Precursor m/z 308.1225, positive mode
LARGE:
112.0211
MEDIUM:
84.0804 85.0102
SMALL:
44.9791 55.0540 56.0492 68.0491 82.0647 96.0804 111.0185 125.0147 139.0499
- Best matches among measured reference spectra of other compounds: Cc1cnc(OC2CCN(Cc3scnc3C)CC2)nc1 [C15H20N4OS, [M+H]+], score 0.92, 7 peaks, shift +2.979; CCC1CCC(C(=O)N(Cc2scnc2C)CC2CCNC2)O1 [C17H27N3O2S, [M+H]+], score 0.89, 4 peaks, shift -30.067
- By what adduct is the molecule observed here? [M+H]+
- What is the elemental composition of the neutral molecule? C15H18FN3OS
- Annotated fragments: 112.0211 C5H6NS+; 84.0804 C5H10N+; 82.0647 C5H8N+
- What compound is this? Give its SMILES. Cc1ncsc1CN1CCC(COc2ccc(F)cn2)C1
- Which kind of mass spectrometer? Orbitrap ID-X
- CE: NCE 60%
